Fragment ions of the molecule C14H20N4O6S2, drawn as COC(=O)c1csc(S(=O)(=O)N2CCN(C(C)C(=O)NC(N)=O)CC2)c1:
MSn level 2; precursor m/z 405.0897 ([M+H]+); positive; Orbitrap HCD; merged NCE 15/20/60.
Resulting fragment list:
388.063 100
317.062 76
97.076 60
58.065 45
113.107 44
70.065 37
111.091 24
84.068 22
84.080 21
112.099 13
68.049 9
69.057 9
